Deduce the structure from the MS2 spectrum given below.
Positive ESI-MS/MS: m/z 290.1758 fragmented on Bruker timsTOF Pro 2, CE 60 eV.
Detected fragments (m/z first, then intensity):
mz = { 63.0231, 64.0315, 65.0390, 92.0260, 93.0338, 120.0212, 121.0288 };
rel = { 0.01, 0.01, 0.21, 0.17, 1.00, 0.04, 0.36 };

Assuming [M+H]+, what neutral mass results? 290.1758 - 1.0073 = 289.1685 Da.
For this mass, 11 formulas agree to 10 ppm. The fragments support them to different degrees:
C10H23N7OS +0.2 ppm, 100%
C17H23NO3 +2.5 ppm, 100%
C11H24N5O2P +6.1 ppm, 80%
C10H20FN7O2 +7.9 ppm, 80%
Parsimony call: C17H23NO3 (+2.5 ppm, RDBE 7) beats C10H23N7OS, which covers the fragments equally but needs more heteroatom kinds.
So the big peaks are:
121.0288 C7H5O2+, loss of C10H19NO
120.0212 C7H4O2+, loss of C10H20NO
93.0338 C6H5O+, loss of C11H19NO2
92.0260 C6H4O+, loss of C11H20NO2
65.0390 C5H5+, loss of C12H19NO3
Explained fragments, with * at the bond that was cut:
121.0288 *Oc1cccc(C(*)=O)c1
120.0212 *Oc1cccc(C(*)=O)c1
93.0338 *Oc1cccc(*)c1
92.0260 *Oc1cccc(*)c1
Final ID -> CC(C)=CCOc1cccc(C(=O)NCC2CCOC2)c1 | C17H23NO3
